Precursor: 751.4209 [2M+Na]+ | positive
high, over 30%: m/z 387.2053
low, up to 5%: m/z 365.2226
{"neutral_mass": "364.2151", "formula": "C23H28N2O2", "rdbe": "11", "instrument": "Bruker timsTOF Pro 2", "collision_energy": "20/40/60 eV combined", "ccs": "276.4"}
